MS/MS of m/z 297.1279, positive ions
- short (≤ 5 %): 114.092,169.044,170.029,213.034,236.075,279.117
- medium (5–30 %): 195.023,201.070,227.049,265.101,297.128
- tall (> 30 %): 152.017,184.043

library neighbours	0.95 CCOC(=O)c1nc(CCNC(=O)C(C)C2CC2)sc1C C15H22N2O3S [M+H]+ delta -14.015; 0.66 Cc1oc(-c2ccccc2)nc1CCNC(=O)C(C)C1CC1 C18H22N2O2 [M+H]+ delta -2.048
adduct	[M+H]+
formula	C14H20N2O3S
groups	ester, amide, methoxy, thiazole
name	methyl 2-[2-(2-cyclopropylpropanamido)ethyl]-5-methyl-1,3-thiazole-4-carboxylate
smiles	COC(=O)c1nc(CCNC(=O)C(C)C2CC2)sc1C
instrument	Bruker timsTOF Pro 2
collision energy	20 eV
